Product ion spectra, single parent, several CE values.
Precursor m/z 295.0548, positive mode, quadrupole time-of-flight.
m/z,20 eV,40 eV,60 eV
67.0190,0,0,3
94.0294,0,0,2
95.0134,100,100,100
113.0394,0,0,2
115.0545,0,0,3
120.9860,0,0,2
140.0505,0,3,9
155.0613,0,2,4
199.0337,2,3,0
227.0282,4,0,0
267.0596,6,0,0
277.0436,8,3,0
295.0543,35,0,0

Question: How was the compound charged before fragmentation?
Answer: [M+H]+
Question: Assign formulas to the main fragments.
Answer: 95.0134 C5H3O2+
Question: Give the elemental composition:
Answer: C16H10N2O2S
Question: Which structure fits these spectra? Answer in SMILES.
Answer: N#Cc1cc(-c2ccccc2)sc1NC(=O)c1ccoc1
